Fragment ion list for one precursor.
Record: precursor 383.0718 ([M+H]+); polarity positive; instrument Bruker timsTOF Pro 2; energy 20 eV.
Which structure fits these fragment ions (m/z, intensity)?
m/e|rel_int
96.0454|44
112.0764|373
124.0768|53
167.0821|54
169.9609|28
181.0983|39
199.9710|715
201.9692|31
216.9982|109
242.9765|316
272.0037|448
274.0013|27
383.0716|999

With [M+H]+ as the ion type, we get M = 383.0718 - 1.0073 = 382.0645.
The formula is C15H19BrN4O3 (+1.2 ppm, RDBE 8).
Fragment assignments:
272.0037 C9H11BrN3O2+, loss of C6H9NO
242.9765 C8H8BrN2O2+, loss of C7H12N2O
216.9982 C7H10BrN2O+, loss of C8H10N2O2
199.9710 C7H7BrNO+, loss of C8H13N3O2
181.0983 C9H13N2O2+, loss of C6H7BrN2O
167.0821 C8H11N2O2+, loss of C7H9BrN2O
124.0768 C7H10NO+, loss of C8H10BrN3O2
112.0764 C6H10NO+, loss of C9H10BrN3O2
96.0454 C5H6NO+, loss of C10H14BrN3O2
So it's CCc1noc(C)c1CNC(=O)NCc1cc(Br)cnc1OC, which fits C15H19BrN4O3.
